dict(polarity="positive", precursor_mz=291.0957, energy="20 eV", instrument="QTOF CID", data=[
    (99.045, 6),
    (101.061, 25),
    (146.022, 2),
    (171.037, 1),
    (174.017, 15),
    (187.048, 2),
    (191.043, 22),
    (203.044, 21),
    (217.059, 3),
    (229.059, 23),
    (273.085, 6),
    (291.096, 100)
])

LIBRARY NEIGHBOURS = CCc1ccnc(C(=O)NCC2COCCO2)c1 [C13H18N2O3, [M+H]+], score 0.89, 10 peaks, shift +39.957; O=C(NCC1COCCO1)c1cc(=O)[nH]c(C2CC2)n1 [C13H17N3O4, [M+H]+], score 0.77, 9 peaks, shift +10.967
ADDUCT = [M+H]+
CANDIDATE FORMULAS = C12H13F3N2O3 (+2.1 ppm), C16H16FO2P (+4.2 ppm), C11H18ClF3O3 (-4.3 ppm), C7H20ClN4O4P (-9.1 ppm); 43 CHNOPSFCl formulas within 10 ppm
FORMULA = C12H13F3N2O3
PRECURSOR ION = C12H14F3N2O3+
GROUPS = amide, pyridine, trifluoromethyl
SMILES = O=C(NCC1COCCO1)c1ncccc1C(F)(F)F
NAME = N-[(1,4-dioxan-2-yl)methyl]-3-(trifluoromethyl)pyridine-2-carboxamide
